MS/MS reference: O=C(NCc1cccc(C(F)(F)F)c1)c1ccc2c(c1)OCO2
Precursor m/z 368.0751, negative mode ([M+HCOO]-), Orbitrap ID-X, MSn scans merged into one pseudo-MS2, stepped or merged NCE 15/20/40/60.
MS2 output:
Strong, >30%:
44.9976 91.0189 322.0698
Medium, 5-30%:
65.0032 93.0345 121.0295 145.0269 200.0327
